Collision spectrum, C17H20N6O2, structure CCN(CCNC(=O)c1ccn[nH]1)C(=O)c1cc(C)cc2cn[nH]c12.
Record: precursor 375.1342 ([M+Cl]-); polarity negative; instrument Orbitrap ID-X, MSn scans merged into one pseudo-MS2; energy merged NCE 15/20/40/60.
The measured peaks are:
strong (>30%): 339.1574 [C17H19N6O2-] 131.0617 [C8H7N2-]
medium (5-30%): 175.0513 174.0674 [C9H8N3O-] 202.0987 [C11H12N3O-] 67.0301 [C3H3N2-] 41.9983 [CNO-] 245.1410 [C13H17N4O-]
weak (<5%): 138.0674 [C6H8N3O-] 156.0570 [C9H6N3-] 44.9978 110.0361 [C4H4N3O-]
